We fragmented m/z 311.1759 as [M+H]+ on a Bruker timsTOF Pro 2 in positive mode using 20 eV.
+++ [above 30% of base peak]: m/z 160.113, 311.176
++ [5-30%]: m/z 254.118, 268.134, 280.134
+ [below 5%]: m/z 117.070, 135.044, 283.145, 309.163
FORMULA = C19H22N2O2
SMILES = CN1CCC(NCc2ccc(C(=O)O)cc2)C1c1ccccc1
